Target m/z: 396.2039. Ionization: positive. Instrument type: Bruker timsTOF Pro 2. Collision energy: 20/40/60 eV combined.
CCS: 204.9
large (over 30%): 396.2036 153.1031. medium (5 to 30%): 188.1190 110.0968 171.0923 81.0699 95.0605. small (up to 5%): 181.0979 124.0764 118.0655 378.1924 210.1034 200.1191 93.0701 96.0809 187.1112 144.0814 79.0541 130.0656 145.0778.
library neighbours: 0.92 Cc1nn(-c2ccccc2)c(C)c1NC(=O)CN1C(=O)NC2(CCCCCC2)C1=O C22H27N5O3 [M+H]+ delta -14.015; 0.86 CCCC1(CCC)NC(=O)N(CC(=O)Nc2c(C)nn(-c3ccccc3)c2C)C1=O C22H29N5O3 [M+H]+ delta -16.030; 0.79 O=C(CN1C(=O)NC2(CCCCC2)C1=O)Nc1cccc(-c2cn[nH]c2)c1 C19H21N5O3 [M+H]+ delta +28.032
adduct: [M+H]+
formula: C21H25N5O3
precursor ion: C21H26N5O3+
groups: amide, imide, urea, benzene ring, pyrazole
smiles: c1ccccc1-n1nc(C)c(NC(=O)CN2C(=O)NC3(CCCCC3)C2=O)c1C
